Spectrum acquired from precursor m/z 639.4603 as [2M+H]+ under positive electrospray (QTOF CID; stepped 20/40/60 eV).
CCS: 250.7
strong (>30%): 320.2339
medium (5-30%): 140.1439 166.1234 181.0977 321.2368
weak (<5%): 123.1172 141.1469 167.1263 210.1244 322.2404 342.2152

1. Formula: C18H29N3O2
2. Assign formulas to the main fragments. 320.2339 C18H30N3O2+, 181.0977 C9H13N2O2+, 166.1234 C10H16NO+, 140.1439 C9H18N+
3. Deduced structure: Cc1noc(C)c1CCCNC(=O)N1CC(C)C2CCCCC21
